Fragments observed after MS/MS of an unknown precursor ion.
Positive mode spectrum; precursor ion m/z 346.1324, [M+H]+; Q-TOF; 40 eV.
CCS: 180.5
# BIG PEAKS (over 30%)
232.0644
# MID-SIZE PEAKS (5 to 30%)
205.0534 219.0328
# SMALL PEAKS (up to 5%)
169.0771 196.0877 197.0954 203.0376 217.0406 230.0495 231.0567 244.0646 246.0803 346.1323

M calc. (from [M+H]+): 346.1324 - 1.0073 = 345.1251 Da
67 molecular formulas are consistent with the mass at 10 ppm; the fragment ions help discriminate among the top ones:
C18H20ClN3O2 +2.1 ppm, 100%
C17H20N3O3P +2.6 ppm, 100%
C16H16FN5O3 +4.1 ppm, 100%
C9H24N5O5PS +4.5 ppm, 99%
Equally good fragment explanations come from C18H20ClN3O2 and C17H20N3O3P. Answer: C18H20ClN3O2, with +2.1 ppm error and RDBE 10.
Subformula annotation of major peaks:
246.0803 C13H13ClN3+, loss of C5H8O2
244.0646 C13H11ClN3+, loss of C5H10O2
232.0644 C12H11ClN3+, loss of C6H10O2
205.0534 C11H10ClN2+, loss of C7H11NO2
203.0376 C11H8ClN2+, loss of C7H13NO2
The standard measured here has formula C18H20ClN3O2 and structure Cc1cc(Cl)c2ncc(C#N)c(N(C)CC3(O)CCOCC3)c2c1.
Isomers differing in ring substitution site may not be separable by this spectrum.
